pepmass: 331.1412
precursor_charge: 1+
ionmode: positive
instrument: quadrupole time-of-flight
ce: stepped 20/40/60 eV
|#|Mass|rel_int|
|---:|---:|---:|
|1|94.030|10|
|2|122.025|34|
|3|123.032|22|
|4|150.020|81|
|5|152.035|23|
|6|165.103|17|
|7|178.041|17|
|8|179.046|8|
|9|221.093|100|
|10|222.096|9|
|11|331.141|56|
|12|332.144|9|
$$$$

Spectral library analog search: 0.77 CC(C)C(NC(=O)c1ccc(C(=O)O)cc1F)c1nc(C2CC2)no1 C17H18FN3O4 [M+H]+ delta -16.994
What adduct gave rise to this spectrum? [M+H]+
Formula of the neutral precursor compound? C16H18N4O4
Fragment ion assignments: 221.093 C11H13N2O3+, 165.103 C9H13N2O+, 152.035 C7H6NO3+, 150.020 C7H4NO3+, 122.025 C6H4NO2+, 94.030 C5H4NO+
Q: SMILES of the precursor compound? c1(C(NC(=O)c2cncc(C(=O)O)c2)C(C)C)nc(C2CC2)no1
